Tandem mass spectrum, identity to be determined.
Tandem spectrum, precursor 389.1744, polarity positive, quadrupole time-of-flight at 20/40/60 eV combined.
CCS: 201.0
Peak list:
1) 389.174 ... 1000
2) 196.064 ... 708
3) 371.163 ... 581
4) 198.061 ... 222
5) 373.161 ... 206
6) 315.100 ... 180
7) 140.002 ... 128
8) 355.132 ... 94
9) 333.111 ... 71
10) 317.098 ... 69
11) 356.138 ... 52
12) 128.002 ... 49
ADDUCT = [M+H]+
NEUTRAL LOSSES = H2O (water) to 371.163, C4H8 (butene) to 333.111
FORMULA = C20H25ClN4O2
SMILES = Oc1ccc(C(C)(C)C)cc1NC(=O)c1nc(N2CCCCC2)ncc1Cl
